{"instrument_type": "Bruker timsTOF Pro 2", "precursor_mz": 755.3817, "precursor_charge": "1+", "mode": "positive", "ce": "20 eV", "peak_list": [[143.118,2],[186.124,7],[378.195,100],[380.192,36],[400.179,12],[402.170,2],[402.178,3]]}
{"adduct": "[2M+H]+", "neutral_mass": "377.1870", "formula": "C20H28ClN3O2", "smiles": "CC(=O)N1CCC(NC(=O)NC(c2cccc(Cl)c2)C2CCCC2)CC1", "name": "3-(1-acetylpiperidin-4-yl)-1-[(3-chlorophenyl)(cyclopentyl)methyl]urea"}
